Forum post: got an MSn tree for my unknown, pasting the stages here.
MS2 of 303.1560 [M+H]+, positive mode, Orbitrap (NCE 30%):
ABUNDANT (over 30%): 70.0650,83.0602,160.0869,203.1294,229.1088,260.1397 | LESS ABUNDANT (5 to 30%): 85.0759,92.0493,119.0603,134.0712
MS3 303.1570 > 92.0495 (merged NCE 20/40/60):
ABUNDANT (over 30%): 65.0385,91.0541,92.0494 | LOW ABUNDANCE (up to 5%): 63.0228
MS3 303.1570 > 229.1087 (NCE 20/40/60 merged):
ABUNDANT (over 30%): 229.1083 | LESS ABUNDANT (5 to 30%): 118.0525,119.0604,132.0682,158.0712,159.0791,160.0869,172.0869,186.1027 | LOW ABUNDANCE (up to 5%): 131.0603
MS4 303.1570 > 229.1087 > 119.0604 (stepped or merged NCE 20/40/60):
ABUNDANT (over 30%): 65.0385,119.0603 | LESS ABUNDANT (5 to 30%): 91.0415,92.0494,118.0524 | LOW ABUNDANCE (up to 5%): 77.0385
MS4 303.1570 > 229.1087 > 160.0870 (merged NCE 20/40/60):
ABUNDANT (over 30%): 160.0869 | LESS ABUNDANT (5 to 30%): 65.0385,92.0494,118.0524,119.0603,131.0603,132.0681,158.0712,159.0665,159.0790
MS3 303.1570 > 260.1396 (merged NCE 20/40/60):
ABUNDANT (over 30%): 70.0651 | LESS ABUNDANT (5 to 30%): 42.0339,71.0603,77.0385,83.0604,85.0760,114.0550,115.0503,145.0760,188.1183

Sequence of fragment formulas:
C14H19N6O2+ -(C8H13N5O2)-> C6H6N+
Candidate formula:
C14H18N6O2
Can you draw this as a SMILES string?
CCOC(=O)N1CCN(c2nnnn2-c2ccccc2)CC1
